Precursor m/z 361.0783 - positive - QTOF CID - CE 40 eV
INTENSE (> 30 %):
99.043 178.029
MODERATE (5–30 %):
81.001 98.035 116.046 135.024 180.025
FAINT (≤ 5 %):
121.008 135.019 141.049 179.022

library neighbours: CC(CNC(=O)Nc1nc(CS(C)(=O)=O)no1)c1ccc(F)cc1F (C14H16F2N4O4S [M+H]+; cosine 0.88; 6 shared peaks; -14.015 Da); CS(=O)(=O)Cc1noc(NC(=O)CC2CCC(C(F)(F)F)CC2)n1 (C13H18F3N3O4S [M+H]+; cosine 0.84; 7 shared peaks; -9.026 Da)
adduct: [M+H]+
formula: C13H14F2N4O4S
fragments: 98.035 C3H4N3O+; 81.001 CH5O2S+
smiles: CS(=O)(=O)Cc1noc(NC(=O)NCCc2cc(F)ccc2F)n1
